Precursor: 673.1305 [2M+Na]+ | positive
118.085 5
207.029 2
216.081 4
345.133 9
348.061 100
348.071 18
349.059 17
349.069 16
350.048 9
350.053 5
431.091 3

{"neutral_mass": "325.0719", "formula": "C14H16FN3OS2", "fragments": "348.061 C14H16FN3NaOS2+", "instrument": "Bruker timsTOF Pro 2", "collision_energy": "40 eV"}
